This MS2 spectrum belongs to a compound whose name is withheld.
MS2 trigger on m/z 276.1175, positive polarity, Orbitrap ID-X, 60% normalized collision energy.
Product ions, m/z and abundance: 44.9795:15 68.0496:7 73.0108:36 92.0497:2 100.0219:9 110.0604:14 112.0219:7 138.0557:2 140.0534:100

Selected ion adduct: [M+H]+
Based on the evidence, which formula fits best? C14H17N3OS
Write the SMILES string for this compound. Cc1cccc(C(=O)NC(C)(C)c2nc(C)cs2)n1
